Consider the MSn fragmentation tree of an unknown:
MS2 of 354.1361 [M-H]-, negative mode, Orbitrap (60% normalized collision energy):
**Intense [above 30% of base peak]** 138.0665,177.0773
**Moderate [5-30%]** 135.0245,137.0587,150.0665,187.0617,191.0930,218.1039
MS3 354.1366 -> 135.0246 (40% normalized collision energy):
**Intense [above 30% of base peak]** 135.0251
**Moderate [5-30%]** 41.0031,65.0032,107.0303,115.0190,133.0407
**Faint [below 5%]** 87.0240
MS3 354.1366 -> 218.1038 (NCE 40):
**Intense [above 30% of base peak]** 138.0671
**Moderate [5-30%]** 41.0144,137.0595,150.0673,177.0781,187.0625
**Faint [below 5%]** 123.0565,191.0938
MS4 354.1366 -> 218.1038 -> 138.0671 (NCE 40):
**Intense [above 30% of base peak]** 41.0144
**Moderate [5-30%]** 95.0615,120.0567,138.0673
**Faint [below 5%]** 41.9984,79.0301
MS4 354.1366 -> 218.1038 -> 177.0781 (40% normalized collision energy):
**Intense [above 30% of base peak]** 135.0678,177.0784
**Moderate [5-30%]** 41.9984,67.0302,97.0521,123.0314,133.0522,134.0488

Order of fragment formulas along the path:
C18H17FN5O2- -(C8H5FO)-> C10H12N5O- -(C4H4N2)-> C6H8N3O-
C18H17FN5O2- -(C8H5FO)-> C10H12N5O- -(C2H3N)-> C8H9N4O-
Question: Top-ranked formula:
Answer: C18H18FN5O2
Question: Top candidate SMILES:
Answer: Cc1cc(NC(=O)Cc2ccc(F)cc2)n(-c2nc(=O)c(C)c(C)[nH]2)n1
